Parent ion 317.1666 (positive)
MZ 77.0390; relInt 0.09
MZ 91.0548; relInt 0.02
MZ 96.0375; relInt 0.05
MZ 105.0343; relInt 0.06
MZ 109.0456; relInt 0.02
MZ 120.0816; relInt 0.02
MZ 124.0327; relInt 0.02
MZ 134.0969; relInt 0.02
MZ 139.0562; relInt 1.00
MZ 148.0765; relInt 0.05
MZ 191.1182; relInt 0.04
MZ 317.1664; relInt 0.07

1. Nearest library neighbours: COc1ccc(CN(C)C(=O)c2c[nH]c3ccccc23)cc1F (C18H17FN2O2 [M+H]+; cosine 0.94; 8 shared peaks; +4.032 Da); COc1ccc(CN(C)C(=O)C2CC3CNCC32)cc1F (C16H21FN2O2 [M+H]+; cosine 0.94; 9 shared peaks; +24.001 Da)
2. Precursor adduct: [M+H]+
3. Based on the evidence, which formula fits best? C18H21FN2O2
4. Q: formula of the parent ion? C18H22FN2O2+
5. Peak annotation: 139.0562 C8H8FO+, 96.0375 C6H5F+, 77.0390 C6H5+
6. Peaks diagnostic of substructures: 109.0456 = fluorobenzyl; 77.0390 = phenyl
7. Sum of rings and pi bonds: 9
8. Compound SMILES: c1(CN(C)C(=O)c2cccc(N(C)C)c2)ccc(OC)c(F)c1
9. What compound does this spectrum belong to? 3-(dimethylamino)-N-[(3-fluoro-4-methoxyphenyl)methyl]-N-methylbenzamide
10. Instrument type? Bruker timsTOF Pro 2
11. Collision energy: 20/40/60 eV combined
12. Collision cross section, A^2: 178.6
